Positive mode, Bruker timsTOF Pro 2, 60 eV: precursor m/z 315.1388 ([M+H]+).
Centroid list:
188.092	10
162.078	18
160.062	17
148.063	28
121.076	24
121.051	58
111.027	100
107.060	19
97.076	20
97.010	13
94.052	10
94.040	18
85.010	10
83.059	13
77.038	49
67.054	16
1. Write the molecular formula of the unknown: C15H18N6S
2. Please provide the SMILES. c1csc(CCN2CCN(c3ccc4nncn4n3)CC2)c1
